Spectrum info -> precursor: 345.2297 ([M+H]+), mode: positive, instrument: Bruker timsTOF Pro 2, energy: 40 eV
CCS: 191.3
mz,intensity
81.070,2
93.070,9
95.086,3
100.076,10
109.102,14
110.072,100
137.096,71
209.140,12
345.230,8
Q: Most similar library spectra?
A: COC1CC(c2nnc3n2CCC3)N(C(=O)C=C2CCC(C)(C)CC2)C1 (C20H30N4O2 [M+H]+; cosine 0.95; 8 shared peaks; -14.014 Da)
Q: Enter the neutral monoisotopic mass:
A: 344.2212
Q: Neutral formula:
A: C19H28N4O2
Q: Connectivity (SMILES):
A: C(C(=O)N1CC(OC)CC1c1nnc2n1CCC2)=C1CCC(C)CC1
